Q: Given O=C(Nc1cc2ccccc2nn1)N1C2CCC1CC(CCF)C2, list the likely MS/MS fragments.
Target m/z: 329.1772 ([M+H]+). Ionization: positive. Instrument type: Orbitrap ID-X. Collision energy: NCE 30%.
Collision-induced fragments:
major [over 30%]: 158.1339 [C9H17FN+] 172.0505 [C9H6N3O+]. moderate [5 to 30%]: 141.1074 [C9H14F+] 329.1773 [C18H22FN4O+].
